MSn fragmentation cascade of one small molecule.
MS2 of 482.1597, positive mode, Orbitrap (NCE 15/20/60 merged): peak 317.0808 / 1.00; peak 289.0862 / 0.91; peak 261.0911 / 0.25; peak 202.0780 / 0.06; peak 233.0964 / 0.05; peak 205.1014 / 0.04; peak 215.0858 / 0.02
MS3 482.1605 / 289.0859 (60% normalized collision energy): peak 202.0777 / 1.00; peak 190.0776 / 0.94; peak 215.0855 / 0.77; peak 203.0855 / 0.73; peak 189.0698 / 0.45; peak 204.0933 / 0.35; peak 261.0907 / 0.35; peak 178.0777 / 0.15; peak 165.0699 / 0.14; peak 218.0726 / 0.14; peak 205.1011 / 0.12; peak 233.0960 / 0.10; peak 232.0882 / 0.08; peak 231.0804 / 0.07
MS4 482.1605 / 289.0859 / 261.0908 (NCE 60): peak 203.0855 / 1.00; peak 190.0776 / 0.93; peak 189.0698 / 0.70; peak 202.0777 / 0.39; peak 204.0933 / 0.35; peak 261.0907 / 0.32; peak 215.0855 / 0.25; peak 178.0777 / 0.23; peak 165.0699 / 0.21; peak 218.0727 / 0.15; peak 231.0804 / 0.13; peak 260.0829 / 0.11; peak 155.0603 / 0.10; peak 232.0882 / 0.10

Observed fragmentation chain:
C29H24NO6+, minus C10H11NO3 gives C19H13O3+, minus CO gives C18H13O2+
1. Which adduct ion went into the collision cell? [M+H]+
2. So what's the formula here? C29H23NO6
3. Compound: EiM07-29223
4. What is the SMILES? c1(CC(=O)NC(Cc2ccccc2)C(=O)O)c(C)c2cc3c(-c4ccccc4)coc3cc2oc1=O
